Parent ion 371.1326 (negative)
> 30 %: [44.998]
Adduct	[M+HCOO]-
Neutral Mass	326.1354
Candidate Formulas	C8H14F4N10 (+1.5 ppm), C13H14N10O (-2.5 ppm), C15H17F3N4O (-3.2 ppm), C14H25Cl2FN2O (+4.9 ppm); 23 CHNOPSFCl formulas within 5 ppm
Formula	C15H17F3N4O
Groups	amide; benzene ring; trifluoromethyl
Smiles	CCC(=O)NCc1cn(C(C)c2ccc(C(F)(F)F)cc2)nn1
Instrument	Orbitrap ID-X
Collision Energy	NCE 15%
